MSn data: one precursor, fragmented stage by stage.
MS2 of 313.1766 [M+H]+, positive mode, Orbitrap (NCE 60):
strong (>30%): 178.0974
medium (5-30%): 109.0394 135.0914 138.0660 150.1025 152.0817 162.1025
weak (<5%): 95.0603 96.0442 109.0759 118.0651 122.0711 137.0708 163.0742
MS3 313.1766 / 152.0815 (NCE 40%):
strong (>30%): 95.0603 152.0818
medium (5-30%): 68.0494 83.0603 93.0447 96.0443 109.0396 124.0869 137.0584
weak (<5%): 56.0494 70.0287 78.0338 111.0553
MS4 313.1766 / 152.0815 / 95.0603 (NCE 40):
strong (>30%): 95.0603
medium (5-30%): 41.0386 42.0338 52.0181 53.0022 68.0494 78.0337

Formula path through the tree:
C16H21N6O+, minus C9H11N3 gives C7H10N3O+, minus C2H3NO gives C5H7N2+
1. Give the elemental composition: C16H20N6O
2. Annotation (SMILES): COc1ccnc(N2CCN(c3cc(C4CC4)ncn3)CC2)n1
